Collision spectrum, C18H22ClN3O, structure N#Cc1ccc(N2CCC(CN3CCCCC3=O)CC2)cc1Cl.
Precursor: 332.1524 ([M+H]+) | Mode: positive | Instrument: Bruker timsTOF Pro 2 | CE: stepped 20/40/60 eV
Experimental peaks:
84.0817 14 = C5H10N+
100.0766 2 = C5H10NO+
112.0764 9 = C6H10NO+
135.9954 3 = C7H3ClN+
163.0065 10 = C8H4ClN2+
164.0046 3
165.0222 11 = C8H6ClN2+
179.0377 6 = C9H8ClN2+
180.1389 7 = C11H18NO+
191.0376 3 = C10H8ClN2+
203.0380 6 = C11H8ClN2+
204.0452 7
231.0693 4 = C13H12ClN2+
233.0848 83 = C13H14ClN2+
332.1528 100 = C18H23ClN3O+
